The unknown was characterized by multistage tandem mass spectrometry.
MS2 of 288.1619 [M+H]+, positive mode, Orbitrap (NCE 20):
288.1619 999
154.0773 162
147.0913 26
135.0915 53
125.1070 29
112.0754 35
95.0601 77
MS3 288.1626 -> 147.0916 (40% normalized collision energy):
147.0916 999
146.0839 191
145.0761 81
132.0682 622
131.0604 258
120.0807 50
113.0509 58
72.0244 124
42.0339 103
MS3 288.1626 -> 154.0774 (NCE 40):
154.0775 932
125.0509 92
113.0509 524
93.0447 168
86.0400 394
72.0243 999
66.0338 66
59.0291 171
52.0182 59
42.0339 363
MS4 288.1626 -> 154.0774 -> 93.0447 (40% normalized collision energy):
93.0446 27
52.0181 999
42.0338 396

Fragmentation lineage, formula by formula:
C15H19FN5+ -(C6H8FN3)-> C9H11N2+
C15H19FN5+ -(C8H10N2)-> C7H9FN3+ -(C2H4FN)-> C5H5N2+
Candidate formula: C15H18FN5. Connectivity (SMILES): Cc1cc(C)nc(C2CN(c3nc(C)nc(C)c3F)C2)n1.
